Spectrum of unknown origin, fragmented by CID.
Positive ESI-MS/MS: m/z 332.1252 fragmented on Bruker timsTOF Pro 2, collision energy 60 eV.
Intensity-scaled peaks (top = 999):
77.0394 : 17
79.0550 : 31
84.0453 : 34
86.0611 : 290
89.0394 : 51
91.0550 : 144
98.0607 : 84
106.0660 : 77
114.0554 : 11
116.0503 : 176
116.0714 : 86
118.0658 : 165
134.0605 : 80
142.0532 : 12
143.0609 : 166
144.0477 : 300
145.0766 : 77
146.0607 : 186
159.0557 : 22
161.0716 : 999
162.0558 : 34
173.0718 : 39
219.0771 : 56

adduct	[M+H]+
neutral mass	331.1168
fragments	161.0716 C9H9N2O+; 143.0609 C9H7N2+; 116.0714 C5H10NO2+; 98.0607 C5H8NO+; 86.0611 C4H8NO+
formula	C16H17N3O5
smiles	Cc1cccc2c(=O)n(CC(=O)N3CCOCC3C(=O)O)cnc12
